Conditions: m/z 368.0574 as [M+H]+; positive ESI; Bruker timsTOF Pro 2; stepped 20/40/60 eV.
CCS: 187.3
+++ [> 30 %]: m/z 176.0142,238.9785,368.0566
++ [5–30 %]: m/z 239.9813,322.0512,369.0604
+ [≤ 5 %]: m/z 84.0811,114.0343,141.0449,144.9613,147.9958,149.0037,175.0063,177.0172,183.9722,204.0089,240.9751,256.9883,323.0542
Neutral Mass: 367.0490
Formula: C16H15Cl2N3O3
Rdbe: 10
Groups: carboxylic acid; amide; benzene ring; pyrrolidine; pyrazole; aryl chloride
Smiles: CC1(C(=O)O)CCN(C(=O)c2ccn(-c3ccc(Cl)c(Cl)c3)n2)C1
Name: 1-[1-(3,4-dichlorophenyl)-1H-pyrazole-3-carbonyl]-3-methylpyrrolidine-3-carboxylic acid
